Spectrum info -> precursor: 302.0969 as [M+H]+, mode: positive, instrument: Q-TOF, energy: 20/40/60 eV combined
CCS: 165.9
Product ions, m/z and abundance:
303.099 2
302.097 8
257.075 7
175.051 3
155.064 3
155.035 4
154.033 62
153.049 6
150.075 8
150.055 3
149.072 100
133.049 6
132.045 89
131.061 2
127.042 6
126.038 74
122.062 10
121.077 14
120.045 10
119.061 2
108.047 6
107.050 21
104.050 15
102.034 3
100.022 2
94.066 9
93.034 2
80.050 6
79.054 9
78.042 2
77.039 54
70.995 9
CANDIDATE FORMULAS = C15H15N3O2S (+3.7 ppm), C11H21ClFNO3S (-6.1 ppm), C8H12FN9OS (+8.9 ppm), C12H11N7O3 (-9.0 ppm); 46 CHNOPSFCl formulas within 10 ppm
FORMULA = C15H15N3O2S
FRAGMENTS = 149.072 C8H9N2O+, 126.038 C6H8NS+, 107.050 C7H7O+, 79.054 C6H7+, 77.039 C6H5+
GROUPS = benzene ring, thiazole
SMILES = CCc1nc(Cc2nc(COc3ccccc3)no2)cs1
